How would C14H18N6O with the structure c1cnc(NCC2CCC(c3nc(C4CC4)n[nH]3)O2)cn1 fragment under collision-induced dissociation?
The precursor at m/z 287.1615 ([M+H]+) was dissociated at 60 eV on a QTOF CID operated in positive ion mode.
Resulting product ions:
	79.030 : 74 (C4H3N2+)
	80.050 : 35 (C5H6N+)
	81.046 : 64 (C4H5N2+)
	82.041 : 26 (C3H4N3+)
	92.050 : 45
	93.045 : 47 (C5H5N2+)
	107.061 : 80 (C6H7N2+)
	108.057 : 93 (C5H6N3+)
	117.048 : 37
	120.056 : 70 (C6H6N3+)
	123.080 : 31
	132.057 : 31 (C7H6N3+)
	133.064 : 38
	134.072 : 100 (C7H8N3+)
	146.072 : 27 (C8H8N3+)
	148.088 : 37 (C8H10N3+)
